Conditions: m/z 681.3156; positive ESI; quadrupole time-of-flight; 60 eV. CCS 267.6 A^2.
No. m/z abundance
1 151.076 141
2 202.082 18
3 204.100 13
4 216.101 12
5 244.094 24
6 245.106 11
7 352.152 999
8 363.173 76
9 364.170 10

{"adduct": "[2M+Na]+", "formula": "C19H23NO4", "groups": "amide; methoxy; benzene ring", "smiles": "COc1ccc(CN(C)C(=O)COc2cccc(C)c2)c(OC)c1"}
